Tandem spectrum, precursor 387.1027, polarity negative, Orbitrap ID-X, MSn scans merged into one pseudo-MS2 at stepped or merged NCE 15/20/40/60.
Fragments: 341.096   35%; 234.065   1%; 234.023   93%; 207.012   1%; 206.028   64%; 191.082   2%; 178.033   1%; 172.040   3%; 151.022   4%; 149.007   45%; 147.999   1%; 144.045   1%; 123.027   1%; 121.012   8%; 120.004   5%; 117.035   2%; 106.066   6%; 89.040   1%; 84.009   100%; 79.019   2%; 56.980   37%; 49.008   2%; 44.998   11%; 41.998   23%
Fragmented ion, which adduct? [M+HCOO]-. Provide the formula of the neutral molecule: C18H18N2O3S. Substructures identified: alcohol, urea, benzene ring, furan, thiophene. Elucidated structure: Cc1ccccc1NC(=O)NCC(O)c1ccc(-c2ccco2)s1.
